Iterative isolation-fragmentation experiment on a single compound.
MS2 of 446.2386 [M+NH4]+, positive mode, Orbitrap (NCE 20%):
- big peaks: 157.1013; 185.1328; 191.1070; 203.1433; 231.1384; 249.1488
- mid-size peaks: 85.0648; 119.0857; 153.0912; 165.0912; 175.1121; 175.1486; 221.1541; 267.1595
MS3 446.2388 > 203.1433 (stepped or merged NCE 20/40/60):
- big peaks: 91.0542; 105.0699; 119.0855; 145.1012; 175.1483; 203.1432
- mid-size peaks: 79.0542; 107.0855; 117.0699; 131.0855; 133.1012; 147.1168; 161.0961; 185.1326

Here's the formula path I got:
C21H36NO9+ -(C7H17NO8)-> C14H19O+
- So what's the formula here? C21H32O9
- Can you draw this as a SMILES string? C=CC1(C)CC(O)C2C(C)C(=O)OC2C1C(C)=COC1OC(CO)C(O)C(O)C1O
